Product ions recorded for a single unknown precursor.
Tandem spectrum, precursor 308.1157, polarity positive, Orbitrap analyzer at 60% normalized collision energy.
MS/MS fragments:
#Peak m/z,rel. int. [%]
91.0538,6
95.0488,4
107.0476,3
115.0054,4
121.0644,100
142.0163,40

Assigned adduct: [M+H]+. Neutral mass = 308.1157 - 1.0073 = 307.1084 Da.
Mass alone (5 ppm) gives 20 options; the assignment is C15H18ClN3O2, error -1.1 ppm, RDBE 8.
Product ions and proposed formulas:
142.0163 C5H5ClN3+, loss of C10H14O2
121.0644 C8H9O+, loss of C7H10ClN3O; methoxybenzyl
115.0054 C4H4ClN2+, loss of C11H15NO2
95.0488 C6H7O+, loss of C9H12ClN3O
91.0538 C7H7+, loss of C8H12ClN3O2; benzyl/tropylium
Product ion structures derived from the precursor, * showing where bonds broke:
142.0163 *CNc1ncc(Cl)cn1
121.0644 *Cc1ccc(OC)cc1
115.0054 *c1ncc(Cl)cn1
95.0488 *Oc1ccc(*)cc1
Conclusion: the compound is COc1ccc(CC(C)(O)CNc2ncc(Cl)cn2)cc1, formula C15H18ClN3O2.
